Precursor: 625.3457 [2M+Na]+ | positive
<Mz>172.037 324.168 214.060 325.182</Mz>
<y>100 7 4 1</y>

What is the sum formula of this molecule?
C17H23N3O2
What's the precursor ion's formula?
C34H46N6NaO4+
Identify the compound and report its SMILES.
Cc1ccn(Cc2nc(C3CC(C)CC(C)C3)no2)c(=O)c1
Which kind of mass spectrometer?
Bruker timsTOF Pro 2
Collision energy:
60 eV
Collision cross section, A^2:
245.7
